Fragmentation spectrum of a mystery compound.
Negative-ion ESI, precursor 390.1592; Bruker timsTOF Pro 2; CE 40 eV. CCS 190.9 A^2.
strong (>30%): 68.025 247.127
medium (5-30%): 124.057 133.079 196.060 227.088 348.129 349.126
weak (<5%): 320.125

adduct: [M+HCOO]-
formula: C17H20FN5O2
smiles: Cc1ccc(F)c(N2CCCC(NC(=O)CCn3cncn3)C2=O)c1
name: N-[1-(2-fluoro-5-methylphenyl)-2-oxopiperidin-3-yl]-3-(1H-1,2,4-triazol-1-yl)propanamide
